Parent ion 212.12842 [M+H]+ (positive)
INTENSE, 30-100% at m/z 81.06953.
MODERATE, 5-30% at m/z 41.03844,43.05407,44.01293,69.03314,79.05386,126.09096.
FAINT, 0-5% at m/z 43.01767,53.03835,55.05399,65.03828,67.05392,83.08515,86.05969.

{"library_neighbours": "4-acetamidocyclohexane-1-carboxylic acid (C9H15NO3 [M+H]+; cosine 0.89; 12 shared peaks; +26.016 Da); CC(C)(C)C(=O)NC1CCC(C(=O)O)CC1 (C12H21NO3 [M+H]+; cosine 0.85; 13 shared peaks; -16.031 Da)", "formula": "C11H17NO3", "fragments": "81.06953 C6H9+; 79.05386 C6H7+; 44.01293 CH2NO+", "smiles": "O=C(O)C1CCC(NC(=O)C2CC2)CC1", "instrument": "Orbitrap ID-X", "collision_energy": "60% (normalized)"}
